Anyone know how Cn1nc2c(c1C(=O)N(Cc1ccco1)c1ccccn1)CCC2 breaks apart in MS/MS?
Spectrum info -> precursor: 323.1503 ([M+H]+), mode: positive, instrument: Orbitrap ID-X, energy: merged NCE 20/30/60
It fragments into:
{"peaks": [[53.0384, 13.1], [79.0414, 8.4], [81.0332, 100.0], [95.0363, 2.3], [95.0601, 5.7], [96.0441, 3.8], [107.0601, 2.1], [121.0395, 16.1], [121.0758, 11.1], [123.0915, 8.5], [149.0708, 5.3], [201.0659, 3.8], [203.1178, 17.3], [241.1085, 3.6], [243.1243, 2.8], [323.1502, 39.5]]}
